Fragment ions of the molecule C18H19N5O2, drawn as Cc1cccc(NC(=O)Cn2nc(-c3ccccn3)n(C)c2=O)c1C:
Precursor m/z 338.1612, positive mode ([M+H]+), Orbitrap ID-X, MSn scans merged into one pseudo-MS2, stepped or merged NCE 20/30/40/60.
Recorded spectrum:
[
105.045  1000
132.055  749
189.077  709
96.044  696
78.034  536
51.023  192
338.161  106
217.073  80
104.037  47
161.058  38
134.096  25
]
